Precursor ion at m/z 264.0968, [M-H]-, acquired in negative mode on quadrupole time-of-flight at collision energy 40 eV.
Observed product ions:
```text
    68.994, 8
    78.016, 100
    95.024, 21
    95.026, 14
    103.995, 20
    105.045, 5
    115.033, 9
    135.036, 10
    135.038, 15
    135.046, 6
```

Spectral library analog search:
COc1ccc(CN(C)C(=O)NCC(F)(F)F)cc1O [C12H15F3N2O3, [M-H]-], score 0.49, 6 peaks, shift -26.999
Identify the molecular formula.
C10H14F3N3O2
What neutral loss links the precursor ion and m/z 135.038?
C6H8FNO
Detected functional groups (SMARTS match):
urea; trifluoromethyl
Structure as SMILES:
Cc1noc(C)c1CN(C)C(=O)NCC(F)(F)F
